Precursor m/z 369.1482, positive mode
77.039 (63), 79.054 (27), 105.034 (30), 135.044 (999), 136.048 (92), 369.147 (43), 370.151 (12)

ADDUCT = [M+H]+
FORMULA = C17H24N2O5S
SMILES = CCN(CC(=O)NC1(C)CCS(=O)(=O)C1)Cc1ccc2c(c1)OCO2
INSTRUMENT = Bruker timsTOF Pro 2
COLLISION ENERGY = stepped 20/40/60 eV
CCS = 183.8
